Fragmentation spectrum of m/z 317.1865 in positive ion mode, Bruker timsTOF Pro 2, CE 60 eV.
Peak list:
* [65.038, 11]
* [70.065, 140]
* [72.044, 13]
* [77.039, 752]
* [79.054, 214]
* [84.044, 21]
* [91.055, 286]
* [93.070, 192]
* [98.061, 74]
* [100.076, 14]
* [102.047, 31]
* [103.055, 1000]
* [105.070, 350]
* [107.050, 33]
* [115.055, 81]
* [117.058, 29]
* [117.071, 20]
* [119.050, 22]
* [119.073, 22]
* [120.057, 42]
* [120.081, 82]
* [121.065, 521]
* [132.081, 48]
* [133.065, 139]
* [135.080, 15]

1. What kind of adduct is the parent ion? [M+H]+
2. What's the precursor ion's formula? C18H25N2O3+
3. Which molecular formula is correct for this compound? C18H24N2O3
4. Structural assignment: c1cc(OCC(=O)NC2CC2)ccc1CCNC(=O)C1CCC1
